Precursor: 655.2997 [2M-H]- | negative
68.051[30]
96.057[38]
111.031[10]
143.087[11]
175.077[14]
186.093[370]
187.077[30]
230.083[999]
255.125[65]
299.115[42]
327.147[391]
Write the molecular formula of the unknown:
C17H20N4O3
Which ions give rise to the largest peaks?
327.147 C17H19N4O3-; 299.115 C15H15N4O3-; 255.125 C14H15N4O-; 230.083 C13H12NO3-; 186.093 C12H12NO-; 96.057 C4H6N3-; 68.051 C4H6N-
Functional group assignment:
carboxylic acid; amide; benzene ring
Give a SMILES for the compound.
CCn1nncc1C(=O)NCC1CCCc2ccc(C(=O)O)cc21
Which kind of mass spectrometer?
Bruker timsTOF Pro 2
Energy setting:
60 eV
CCS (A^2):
257.3
